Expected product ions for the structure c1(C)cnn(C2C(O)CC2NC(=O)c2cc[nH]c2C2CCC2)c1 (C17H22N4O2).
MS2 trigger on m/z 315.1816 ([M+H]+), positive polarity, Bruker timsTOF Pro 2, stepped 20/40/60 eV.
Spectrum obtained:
92.050 = 7 <C6H6N+>; 120.045 = 89 <C7H6NO+>; 148.077 = 100 <C9H10NO+>; 168.114 = 5 <C8H14N3O+>; 315.183 = 4 <C17H23N4O2+>
